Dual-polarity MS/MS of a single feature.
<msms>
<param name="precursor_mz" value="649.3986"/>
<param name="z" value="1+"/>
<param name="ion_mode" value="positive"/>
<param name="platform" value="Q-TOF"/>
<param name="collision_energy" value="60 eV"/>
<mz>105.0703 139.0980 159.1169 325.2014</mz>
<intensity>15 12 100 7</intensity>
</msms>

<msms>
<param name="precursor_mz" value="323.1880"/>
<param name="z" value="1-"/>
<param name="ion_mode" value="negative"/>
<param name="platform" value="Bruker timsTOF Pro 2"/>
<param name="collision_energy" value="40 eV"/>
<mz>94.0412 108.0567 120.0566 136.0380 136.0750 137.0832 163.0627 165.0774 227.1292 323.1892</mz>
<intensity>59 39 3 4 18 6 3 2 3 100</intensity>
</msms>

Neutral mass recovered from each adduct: 324.1957 from 649.3986 as [2M+H]+; 324.1953 from 323.1880 as [M-H]-.
Which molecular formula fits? C19H24N4O
What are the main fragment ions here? from the [2M+H]+ precursor, 325.2014 C19H25N4O+, 159.1169 C12H15+, 139.0980 C6H11N4+, 105.0703 C8H9+
Give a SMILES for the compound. Cc1cccc(C2(C(=O)N3CCC(c4nnc[nH]4)C3)CCCC2)c1
